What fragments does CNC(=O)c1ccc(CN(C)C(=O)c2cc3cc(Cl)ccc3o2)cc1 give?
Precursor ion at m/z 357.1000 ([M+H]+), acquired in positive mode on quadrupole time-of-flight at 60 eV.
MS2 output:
big peaks, > 30 %: 120.0816 [C8H10N+]. mid-size peaks, 5–30 %: 90.0476 [C7H6+]	91.0554 [C7H7+]	107.0504 [C7H7O+]	118.0424. small peaks, ≤ 5 %: 77.0399 [C6H5+]	89.0397 [C7H5+]	119.0738 [C8H9N+]	178.9907 [C9H4ClO2+].
Ion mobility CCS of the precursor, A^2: 192.7
